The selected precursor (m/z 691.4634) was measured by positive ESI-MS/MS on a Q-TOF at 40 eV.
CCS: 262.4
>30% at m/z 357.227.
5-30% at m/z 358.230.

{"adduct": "[2M+Na]+", "neutral_mass": "334.2369", "formula": "C18H30N4O2", "precursor_ion": "C36H60N8NaO4+", "fragments": "357.227 C18H30N4NaO2+"}
